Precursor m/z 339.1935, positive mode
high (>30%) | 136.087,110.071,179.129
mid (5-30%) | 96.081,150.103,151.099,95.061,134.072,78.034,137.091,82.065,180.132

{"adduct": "[M+H]+", "formula": "C18H22N6O", "fragments": "179.129 C9H15N4+, 150.103 C8H12N3+, 136.087 C7H10N3+, 110.071 C5H8N3+, 96.081 C6H10N+", "smiles": "c1(-c2noc(CCN3CCCC(c4n[nH]c(C)n4)C3)n2)ccccc1", "instrument": "Bruker timsTOF Pro 2", "collision_energy": "60 eV", "ccs": "176.2"}
